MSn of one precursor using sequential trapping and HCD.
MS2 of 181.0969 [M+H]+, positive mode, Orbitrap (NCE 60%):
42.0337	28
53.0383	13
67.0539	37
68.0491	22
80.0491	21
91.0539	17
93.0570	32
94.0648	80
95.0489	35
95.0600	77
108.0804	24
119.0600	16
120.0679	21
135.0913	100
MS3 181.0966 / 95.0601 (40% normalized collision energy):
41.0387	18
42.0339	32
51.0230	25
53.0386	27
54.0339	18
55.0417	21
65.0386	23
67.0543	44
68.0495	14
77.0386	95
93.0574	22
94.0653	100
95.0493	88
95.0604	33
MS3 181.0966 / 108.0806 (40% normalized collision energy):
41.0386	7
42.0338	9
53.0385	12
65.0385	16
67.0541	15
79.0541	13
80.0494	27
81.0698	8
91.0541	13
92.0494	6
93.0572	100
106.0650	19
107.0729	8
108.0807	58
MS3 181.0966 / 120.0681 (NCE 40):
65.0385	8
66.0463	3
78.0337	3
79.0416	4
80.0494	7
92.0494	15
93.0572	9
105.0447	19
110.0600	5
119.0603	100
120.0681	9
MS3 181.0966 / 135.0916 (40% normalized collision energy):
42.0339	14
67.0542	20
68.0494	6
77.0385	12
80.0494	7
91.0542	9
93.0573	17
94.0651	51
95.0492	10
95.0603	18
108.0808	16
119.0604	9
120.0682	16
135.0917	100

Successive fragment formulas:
C9H13N2O2+, minus C4H6O2 gives C5H7N2+
C9H13N2O2+, minus C2H3NO2 gives C7H10N+
C9H13N2O2+, minus C2H5O2 gives C7H8N2+
C9H13N2O2+, minus CH2O2 gives C8H11N2+
Formula: C9H12N2O2
Smiles: Cn1ncc2c1CC(C(=O)O)CC2
